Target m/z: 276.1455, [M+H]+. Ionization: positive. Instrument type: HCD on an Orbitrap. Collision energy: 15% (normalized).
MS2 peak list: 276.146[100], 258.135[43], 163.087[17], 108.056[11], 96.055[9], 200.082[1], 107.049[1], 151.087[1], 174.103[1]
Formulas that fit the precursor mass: C13H17N5O2 (0.0 ppm), C10H21ClF3N3 (+2.2 ppm), C8H18ClN9 (+3.1 ppm), C10H18FN5O3 (-4.2 ppm), C8H17F4N5O (+4.7 ppm); 8 CHNOPSFCl formulas within 5 ppm
What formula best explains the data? C13H17N5O2
Identify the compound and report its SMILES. Cc1noc(C2CC(O)C(CNc3cnccn3)C2)n1
